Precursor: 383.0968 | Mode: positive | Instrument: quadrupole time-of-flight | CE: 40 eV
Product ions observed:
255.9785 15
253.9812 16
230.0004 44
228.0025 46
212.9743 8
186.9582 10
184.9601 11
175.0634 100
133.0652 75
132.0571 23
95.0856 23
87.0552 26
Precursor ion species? [M+H]+
Give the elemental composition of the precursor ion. C17H24BrN2O3+
Identify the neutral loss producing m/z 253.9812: C7H15NO
What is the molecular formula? C17H23BrN2O3
Molecular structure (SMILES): C(O)CC1CCCC1NC(=O)N1CCOc2cc(Br)ccc2C1
